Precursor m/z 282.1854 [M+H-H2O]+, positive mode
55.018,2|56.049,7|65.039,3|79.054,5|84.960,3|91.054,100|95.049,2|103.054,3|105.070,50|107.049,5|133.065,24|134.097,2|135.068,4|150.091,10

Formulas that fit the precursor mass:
C19H25NO2 (+0.5 ppm), C12H25N7S (-1.8 ppm), C9H23F2N7O2 (+1.9 ppm), C14H28F3NS (-2.6 ppm); 9 CHNOPSFCl formulas within 5 ppm
What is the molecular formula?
C19H25NO2
Product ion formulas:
133.065 C9H9O+; 105.070 C8H9+; 91.054 C7H7+
Assign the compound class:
Benzene and substituted derivatives / Phenylpropanes
Output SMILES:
CC(NC(C)CCc1ccccc1)C(O)c1ccc(O)cc1
So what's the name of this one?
Lopac-N-153
Instrument:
Orbitrap ID-X
Energy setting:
NCE 60
